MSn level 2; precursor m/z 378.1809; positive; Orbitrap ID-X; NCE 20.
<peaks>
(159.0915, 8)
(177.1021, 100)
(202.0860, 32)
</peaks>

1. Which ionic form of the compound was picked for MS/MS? [M+H]+
2. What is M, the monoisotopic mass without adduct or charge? 377.1739
3. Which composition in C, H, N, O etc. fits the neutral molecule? C22H23N3O3
4. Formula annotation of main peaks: 202.0860 C12H12NO2+; 177.1021 C10H13N2O+; 159.0915 C10H11N2+
5. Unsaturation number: 13
6. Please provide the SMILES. O=C1Cc2cc(CCCC(=O)Nc3ccccc3N3CCCC3=O)ccc2N1
